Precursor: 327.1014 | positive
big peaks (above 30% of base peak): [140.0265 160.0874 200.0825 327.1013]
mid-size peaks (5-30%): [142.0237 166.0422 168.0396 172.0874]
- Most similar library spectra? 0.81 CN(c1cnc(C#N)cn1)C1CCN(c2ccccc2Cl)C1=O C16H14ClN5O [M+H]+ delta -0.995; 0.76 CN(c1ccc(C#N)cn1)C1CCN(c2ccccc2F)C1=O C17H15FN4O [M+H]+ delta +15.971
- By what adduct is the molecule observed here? [M+H]+
- Monoisotopic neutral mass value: 326.0934
- Formula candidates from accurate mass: C17H15ClN4O (+2.1 ppm), C15H14N6OS (-2.6 ppm), C8H16F5N4O2P (+3.1 ppm), C9H18F4N2O4S (+5.5 ppm), C8H18ClF3N4O4 (-8.4 ppm); 75 CHNOPSFCl formulas within 10 ppm
- Predicted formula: C17H15ClN4O
- Which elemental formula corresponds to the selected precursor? C17H16ClN4O+
- Exercise: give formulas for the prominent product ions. 200.0825 C11H10N3O+, 160.0874 C9H10N3+, 140.0265 C7H7ClN+
- Tentative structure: c1cc(C#N)cnc1N(C)C1CCN(c2ccccc2Cl)C1=O
- Instrument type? Bruker timsTOF Pro 2
- Energy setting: 20 eV
- Collision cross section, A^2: 176.2
